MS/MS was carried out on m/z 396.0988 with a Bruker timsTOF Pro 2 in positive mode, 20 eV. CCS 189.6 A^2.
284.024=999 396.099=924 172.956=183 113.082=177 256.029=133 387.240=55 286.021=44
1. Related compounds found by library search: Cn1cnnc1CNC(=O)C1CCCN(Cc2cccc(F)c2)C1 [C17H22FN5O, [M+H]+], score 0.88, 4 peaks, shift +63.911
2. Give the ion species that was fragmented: [M+H]+
3. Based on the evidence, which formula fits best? C17H19Cl2N5O2
4. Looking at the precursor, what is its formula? C17H20Cl2N5O2+
5. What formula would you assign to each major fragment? 284.024 C13H12Cl2NO2+; 256.029 C12H12Cl2NO+; 172.956 C7H3Cl2O+; 113.082 C4H9N4+
6. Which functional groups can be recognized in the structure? amide; benzene ring; piperidine; aryl chloride
7. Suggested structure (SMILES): CN(Cc1nnc[nH]1)C(=O)C1CCCN(C(=O)c2ccc(Cl)c(Cl)c2)C1
